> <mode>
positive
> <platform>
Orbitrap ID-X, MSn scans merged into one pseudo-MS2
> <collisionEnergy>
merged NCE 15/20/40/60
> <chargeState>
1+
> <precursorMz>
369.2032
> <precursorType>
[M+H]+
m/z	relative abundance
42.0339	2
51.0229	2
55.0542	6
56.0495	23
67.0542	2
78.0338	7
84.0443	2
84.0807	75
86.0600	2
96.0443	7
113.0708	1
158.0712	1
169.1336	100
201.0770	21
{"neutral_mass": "368.1961", "diagnostic_ions": "84.0807 = tetrahydropyridinium (piperidine type)", "formula": "C19H24N6O2", "rdbe": "11", "smiles": "c1c(C)nn(-c2ccccn2)c1NC(=O)N1CCCC(N2CCCC2=O)C1"}
